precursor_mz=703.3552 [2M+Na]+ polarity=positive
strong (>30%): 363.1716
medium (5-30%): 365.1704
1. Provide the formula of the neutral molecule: C17H28N2O3S
2. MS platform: Bruker timsTOF Pro 2
3. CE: 40 eV
4. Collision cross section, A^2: 266.1
